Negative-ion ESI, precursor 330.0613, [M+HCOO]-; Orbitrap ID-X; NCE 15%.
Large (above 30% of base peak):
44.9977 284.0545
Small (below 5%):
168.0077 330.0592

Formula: C10H12ClN5O3
To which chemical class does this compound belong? Purine nucleosides / Purine 2-deoxyribonucleosides
Putative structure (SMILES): Nc1nc(Cl)nc2c1ncn2C1CC(O)C(CO)O1
Proposed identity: Cladribine
